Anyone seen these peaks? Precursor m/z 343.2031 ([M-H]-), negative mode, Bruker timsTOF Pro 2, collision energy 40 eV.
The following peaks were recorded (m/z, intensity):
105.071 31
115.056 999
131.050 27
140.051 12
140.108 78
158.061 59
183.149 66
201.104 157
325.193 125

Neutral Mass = 344.2100
Precursor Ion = C20H27N2O3-
Fragments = 325.193 C20H25N2O2-, 201.104 C12H13N2O-, 183.149 C10H19N2O-, 140.108 C8H14NO-, 115.056 C9H7-
Neutral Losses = H2O (water) to 325.193
Formula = C20H28N2O3
Rdbe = 8
Groups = amide; alcohol; benzene ring
Smiles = O=C(CC1CCCCC1)NCCNC(=O)C1(O)Cc2ccccc2C1
